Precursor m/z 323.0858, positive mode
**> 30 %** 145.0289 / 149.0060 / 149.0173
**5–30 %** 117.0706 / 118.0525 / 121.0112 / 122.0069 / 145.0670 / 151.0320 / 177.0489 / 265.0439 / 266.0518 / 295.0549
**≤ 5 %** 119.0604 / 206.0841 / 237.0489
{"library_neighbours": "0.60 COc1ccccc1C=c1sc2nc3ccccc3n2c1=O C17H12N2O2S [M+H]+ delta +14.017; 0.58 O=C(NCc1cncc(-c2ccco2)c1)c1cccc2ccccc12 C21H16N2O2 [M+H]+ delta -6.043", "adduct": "[M+H]+", "neutral_mass": "322.0776", "candidate_formulas": "C16H8F2N6 (+2.1 ppm), C18H14N2O2S (+2.9 ppm), C12H17Cl2FN4O (+6.8 ppm); 83 CHNOPSFCl formulas within 10 ppm", "formula": "C18H14N2O2S", "fragments": "295.0549 C16H11N2O2S+, 266.0518 C15H10N2OS+, 265.0439 C15H9N2OS+", "neutral_losses": "C2H4 (ethylene) to 295.0549", "smiles": "CCOc1ccccc1C=c1sc2nc3ccccc3n2c1=O", "instrument": "Bruker timsTOF Pro 2", "collision_energy": "40 eV", "ccs": "174.1"}
